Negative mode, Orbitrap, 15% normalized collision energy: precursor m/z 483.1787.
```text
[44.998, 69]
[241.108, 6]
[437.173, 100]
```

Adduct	[M+HCOO]-
Neutral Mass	438.1804
Candidate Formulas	C25H22N6O2 (+0.2 ppm), C12H29F2N6O7P (+0.4 ppm), C19H27ClF4N4O (-1.0 ppm), C22H23FN6O3 (-2.4 ppm), C16H28ClFN6O5 (+2.6 ppm); 96 CHNOPSFCl formulas within 5 ppm
Formula	C25H22N6O2
Precursor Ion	C26H23N6O4-
Fragments	437.173 C25H21N6O2-
Neutral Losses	CH2O2 (formic acid from the adduct) to 437.173
Smiles	COc1ccccc1-n1nnc(C(=O)NCCc2c[nH]c3ccccc23)c1-c1ccccn1
